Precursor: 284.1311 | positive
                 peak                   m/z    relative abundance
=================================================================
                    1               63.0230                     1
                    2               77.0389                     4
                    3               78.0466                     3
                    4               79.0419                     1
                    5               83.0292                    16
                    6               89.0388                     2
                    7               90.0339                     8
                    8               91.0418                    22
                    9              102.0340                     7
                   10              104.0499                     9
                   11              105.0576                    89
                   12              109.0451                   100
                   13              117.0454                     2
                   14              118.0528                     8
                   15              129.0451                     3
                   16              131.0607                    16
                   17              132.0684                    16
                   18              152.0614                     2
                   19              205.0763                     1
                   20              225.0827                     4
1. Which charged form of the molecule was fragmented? [M+H]+
2. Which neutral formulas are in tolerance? C14H21NO3S (-1.4 ppm), C15H14FN5 (+1.8 ppm), C11H22FNO4S (-5.4 ppm), C10H17N7OS (+8.1 ppm), C10H20F2N3O2P (-8.1 ppm); 20 CHNOPSFCl formulas within 10 ppm
3. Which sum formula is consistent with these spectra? C15H14FN5
4. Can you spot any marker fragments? 109.0451 = fluorobenzyl; 77.0389 = phenyl
5. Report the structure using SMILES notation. Cn1nnnc1-c1cccc(NCc2ccccc2F)c1
6. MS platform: Bruker timsTOF Pro 2
7. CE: 60 eV
8. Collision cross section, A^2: 162.6
